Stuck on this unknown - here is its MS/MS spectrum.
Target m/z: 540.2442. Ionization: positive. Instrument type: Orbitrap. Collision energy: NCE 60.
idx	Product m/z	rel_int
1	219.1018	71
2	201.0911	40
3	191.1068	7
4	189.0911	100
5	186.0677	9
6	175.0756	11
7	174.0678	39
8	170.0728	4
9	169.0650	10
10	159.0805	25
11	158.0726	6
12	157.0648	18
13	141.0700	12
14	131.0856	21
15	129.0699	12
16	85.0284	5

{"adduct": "[M+NH4]+", "formula": "C26H34O11", "class": "Lignans, neolignans and related compounds / Lignan glycosides", "smiles": "COc1cc(C2c3cc(O)c(OC)cc3CC(CO)C2COC2OC(CO)C(O)C(O)C2O)ccc1O", "name": "Isolariciresinol 9'-O-glucoside", "reported_from": "Sedum sarmentosum, Eucalyptus globulus and 2 more"}
